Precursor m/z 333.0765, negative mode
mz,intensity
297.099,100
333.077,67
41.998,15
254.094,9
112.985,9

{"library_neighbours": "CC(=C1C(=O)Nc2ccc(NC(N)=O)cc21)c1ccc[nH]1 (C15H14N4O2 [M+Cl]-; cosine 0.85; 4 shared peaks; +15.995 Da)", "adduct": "[M+Cl]-", "neutral_mass": "298.1066", "formula": "C15H14N4O3", "precursor_ion": "C15H14ClN4O3-", "groups": "amide; benzene ring; pyridine", "smiles": "NC(=O)c1cccc(C(=O)NC(C(N)=O)c2ccccc2)n1", "instrument": "Orbitrap ID-X", "collision_energy": "NCE 15%"}
